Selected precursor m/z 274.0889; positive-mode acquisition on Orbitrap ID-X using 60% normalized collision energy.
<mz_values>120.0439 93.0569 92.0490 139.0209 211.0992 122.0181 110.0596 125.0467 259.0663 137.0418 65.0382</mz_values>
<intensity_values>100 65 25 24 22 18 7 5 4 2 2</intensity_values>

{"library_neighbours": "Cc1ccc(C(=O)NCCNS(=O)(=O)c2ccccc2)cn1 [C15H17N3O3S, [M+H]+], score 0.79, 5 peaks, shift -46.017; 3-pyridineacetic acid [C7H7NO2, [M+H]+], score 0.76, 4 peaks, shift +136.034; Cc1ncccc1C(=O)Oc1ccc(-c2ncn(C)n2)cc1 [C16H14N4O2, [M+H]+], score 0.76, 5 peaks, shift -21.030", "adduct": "[M+H]+", "neutral_mass": "273.0823", "formula": "C15H15NO2S", "precursor_ion": "C15H16NO2S+", "fragments": "211.0992 C14H13NO+; 139.0209 C7H7OS+; 120.0439 C7H6NO+; 93.0569 C6H7N+; 92.0490 C6H6N+", "smiles": "Cc1ccc(C(=O)Cc2ccc([S+](C)[O-])cc2)cn1"}
